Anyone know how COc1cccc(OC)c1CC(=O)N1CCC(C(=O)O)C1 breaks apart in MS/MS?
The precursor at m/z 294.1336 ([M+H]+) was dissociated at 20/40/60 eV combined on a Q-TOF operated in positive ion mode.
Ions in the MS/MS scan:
small peaks, 0-5%: 103.055 [C8H7+] / 106.042 [C7H6O+]
mid-size peaks, 5-30%: 77.040 [C6H5+] / 93.071 [C7H9+] / 98.061 [C5H8NO+] / 121.066 [C8H9O+] / 123.081 [C8H11O+]
big peaks, 30-100%: 91.055 [C7H7+] / 116.071 [C5H10NO2+] / 151.076 [C9H11O2+] / 294.134 [C15H20NO5+]
